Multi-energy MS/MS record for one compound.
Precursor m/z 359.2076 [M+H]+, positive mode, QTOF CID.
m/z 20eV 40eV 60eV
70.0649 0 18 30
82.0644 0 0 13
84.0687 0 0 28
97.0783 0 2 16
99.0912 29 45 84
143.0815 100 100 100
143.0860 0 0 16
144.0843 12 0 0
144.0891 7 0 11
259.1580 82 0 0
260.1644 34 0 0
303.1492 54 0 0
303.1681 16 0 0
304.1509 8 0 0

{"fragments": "144.0891 C6H12N2O2+, 143.0815 C6H11N2O2+, 99.0912 C5H11N2+, 84.0687 C4H8N2+, 82.0644 C5H8N+, 70.0649 C4H8N+", "formula": "C19H26N4O3", "smiles": "C1CN(C(=O)OC(C)(C)C)CCN1Cc1nnc(Cc2ccccc2)o1"}
